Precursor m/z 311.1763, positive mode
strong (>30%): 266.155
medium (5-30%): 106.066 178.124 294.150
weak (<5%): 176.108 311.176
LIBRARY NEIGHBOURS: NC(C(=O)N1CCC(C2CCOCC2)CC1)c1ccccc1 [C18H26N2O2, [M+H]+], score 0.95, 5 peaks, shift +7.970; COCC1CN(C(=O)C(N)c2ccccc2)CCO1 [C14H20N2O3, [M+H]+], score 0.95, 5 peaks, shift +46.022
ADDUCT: [M+H]+
CANDIDATE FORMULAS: C19H22N2O2 (+2.9 ppm), C16H26ClF3 (+4.9 ppm), C11H27ClN6S (-5.2 ppm), C14H28FO4P (-6.1 ppm), C14H22F4N2O (+7.1 ppm); 25 CHNOPSFCl formulas within 10 ppm
FORMULA: C19H22N2O2
FRAGMENTS: 294.150 C19H20NO2+, 266.155 C18H20NO+, 106.066 C7H8N+
NEUTRAL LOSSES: H3N (ammonia) to 294.150; CH3NO (formamide (or NH3 + CO)) to 266.155
SMILES: NC(C(=O)N1CCOC(Cc2ccccc2)C1)c1ccccc1
INSTRUMENT: Bruker timsTOF Pro 2
COLLISION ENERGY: 20 eV
CCS: 172.1
